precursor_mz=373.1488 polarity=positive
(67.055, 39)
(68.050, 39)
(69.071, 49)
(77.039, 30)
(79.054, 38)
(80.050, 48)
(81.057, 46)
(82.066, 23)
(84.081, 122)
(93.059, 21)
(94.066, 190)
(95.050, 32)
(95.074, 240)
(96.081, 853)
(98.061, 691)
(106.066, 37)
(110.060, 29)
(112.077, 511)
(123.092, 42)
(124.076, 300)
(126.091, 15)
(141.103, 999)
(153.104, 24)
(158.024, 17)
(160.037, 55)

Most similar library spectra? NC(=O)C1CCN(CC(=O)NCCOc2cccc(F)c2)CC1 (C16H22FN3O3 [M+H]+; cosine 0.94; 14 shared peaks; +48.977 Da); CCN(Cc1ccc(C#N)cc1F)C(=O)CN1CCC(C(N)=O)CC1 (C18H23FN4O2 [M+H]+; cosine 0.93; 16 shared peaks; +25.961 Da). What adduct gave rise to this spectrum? [M+H]+. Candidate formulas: C16H19F3N4O3 (+1.6 ppm), C20H22FN2O2P (+3.3 ppm), C18H20N4O5 (-5.0 ppm), C17H26FN2O2PS (-5.8 ppm), C14H19ClF2N8 (+7.0 ppm); 100 CHNOPSFCl formulas within 10 ppm. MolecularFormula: C16H19F3N4O3. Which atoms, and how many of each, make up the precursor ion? C16H20F3N4O3+. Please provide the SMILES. NC(=O)C1CCN(CC(=O)NCC(=O)Nc2ccc(F)c(F)c2F)CC1. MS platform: Bruker timsTOF Pro 2. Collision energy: 60 eV. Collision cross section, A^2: 191.8.
